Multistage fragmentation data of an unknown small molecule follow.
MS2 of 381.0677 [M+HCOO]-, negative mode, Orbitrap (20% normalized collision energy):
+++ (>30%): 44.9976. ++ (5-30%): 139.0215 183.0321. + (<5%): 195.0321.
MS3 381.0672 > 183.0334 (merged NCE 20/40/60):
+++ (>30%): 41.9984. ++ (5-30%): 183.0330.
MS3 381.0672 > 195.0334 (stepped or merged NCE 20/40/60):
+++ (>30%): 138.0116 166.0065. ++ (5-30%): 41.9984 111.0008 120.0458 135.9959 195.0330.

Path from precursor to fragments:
C17H18ClN2O4S- -(C9H10O3S)-> C8H8ClN2O-
C17H18ClN2O4S- -(C8H10O3S)-> C9H8ClN2O-
formula	C16H17ClN2O2S
smiles	O=C(NCCc1ccc(C(C)=O)s1)NCc1ccc(Cl)cc1
